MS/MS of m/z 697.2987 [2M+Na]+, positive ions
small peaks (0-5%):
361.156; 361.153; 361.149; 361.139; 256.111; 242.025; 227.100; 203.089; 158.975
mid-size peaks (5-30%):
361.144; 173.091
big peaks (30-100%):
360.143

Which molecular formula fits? C18H19N5O2. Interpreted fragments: 360.143 C18H19N5NaO2+. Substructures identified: amide, methoxy, benzene ring, pyrimidine. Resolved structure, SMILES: COc1cccc(-c2c[nH]cc2C(=O)NCCNc2ncccn2)c1. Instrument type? Bruker timsTOF Pro 2. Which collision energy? 60 eV. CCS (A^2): 253.8.
